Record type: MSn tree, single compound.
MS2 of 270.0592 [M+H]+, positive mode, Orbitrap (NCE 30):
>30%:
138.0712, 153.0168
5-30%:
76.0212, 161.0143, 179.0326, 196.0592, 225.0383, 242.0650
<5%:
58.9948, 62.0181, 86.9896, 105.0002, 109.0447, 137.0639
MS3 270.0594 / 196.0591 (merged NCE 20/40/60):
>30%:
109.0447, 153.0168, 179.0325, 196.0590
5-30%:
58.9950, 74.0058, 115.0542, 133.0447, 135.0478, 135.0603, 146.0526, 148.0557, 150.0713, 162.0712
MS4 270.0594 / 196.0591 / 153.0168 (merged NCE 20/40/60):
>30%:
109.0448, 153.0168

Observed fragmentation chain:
C12H13FNO3S+, minus C2H2O3 gives C10H11FNS+, minus C2H5N gives C8H6FS+
formula	C12H12FNO3S
smiles	O=C(O)C1CSC(Cc2ccccc2F)C(=O)N1
